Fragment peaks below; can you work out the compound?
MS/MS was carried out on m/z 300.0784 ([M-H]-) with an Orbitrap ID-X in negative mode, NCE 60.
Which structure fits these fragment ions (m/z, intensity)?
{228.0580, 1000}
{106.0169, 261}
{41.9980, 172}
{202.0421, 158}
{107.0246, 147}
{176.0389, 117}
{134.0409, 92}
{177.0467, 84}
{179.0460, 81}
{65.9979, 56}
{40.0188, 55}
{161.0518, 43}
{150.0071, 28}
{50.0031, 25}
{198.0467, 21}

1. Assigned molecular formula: C15H12FN3O3
2. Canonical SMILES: c1(=O)[nH]c(-c2ccc(F)cc2)cn2cc(C(=O)OCC)nc12
